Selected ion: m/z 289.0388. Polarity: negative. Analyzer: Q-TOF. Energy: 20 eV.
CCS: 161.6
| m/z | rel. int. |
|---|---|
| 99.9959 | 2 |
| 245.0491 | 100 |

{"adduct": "[M-H]-", "neutral_mass": "290.0458", "formula": "C14H11ClN2O3", "fragments": "245.0491 C13H10ClN2O-", "smiles": "O=C(O)C1CN(C(=O)c2cc(Cl)c[nH]2)c2ccccc21"}
